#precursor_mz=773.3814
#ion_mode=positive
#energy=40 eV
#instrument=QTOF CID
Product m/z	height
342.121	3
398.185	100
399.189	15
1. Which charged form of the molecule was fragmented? [2M+Na]+
2. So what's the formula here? C20H26FN3O3
3. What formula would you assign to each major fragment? 398.185 C20H26FN3NaO3+
4. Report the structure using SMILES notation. c1cc2c(cc1F)OCCCC2NC(=O)CCCc1nc(C(C)(C)C)no1
5. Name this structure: 4-(3-tert-butyl-1,2,4-oxadiazol-5-yl)-N-(8-fluoro-2,3,4,5-tetrahydro-1-benzoxepin-5-yl)butanamide
